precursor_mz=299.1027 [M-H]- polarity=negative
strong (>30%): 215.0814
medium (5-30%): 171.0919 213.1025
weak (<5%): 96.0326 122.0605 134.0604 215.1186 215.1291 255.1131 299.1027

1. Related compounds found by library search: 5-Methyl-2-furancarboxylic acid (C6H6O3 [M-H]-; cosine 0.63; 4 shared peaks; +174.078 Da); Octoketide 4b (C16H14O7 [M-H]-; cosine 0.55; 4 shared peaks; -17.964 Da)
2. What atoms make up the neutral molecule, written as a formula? C16H16N2O4
3. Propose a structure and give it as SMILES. c1cc(C)cc(C(=O)NN=C(C)c2c(O)cc(C)oc2=O)c1
4. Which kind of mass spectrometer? Orbitrap ID-X
5. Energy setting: NCE 30%
